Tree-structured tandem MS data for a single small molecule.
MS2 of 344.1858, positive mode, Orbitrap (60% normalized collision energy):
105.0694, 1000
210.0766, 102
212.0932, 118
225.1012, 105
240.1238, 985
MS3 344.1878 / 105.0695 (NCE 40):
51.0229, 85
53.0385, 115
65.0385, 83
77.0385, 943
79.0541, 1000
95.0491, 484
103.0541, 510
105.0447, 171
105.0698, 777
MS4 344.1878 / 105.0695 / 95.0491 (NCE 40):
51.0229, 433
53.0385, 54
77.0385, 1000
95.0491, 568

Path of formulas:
C21H22N5+, minus C13H13N5 gives C8H9+
{"adduct": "[M+H]+", "formula": "C21H21N5", "smiles": "CCc1ccc(Nc2ncnc3c2cnn3Cc2ccc(C)cc2)cc1", "name": "N-(4-ethylphenyl)-1-(4-methylbenzyl)-1H-pyrazolo[3,4-d]pyrimidin-4-amine"}
